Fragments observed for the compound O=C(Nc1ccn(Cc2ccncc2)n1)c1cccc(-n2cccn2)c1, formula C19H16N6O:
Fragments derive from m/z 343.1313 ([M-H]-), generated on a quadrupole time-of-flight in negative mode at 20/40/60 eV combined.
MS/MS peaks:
108.0210  40
199.0621  4
250.0741  35
251.0813  43
343.1318  100
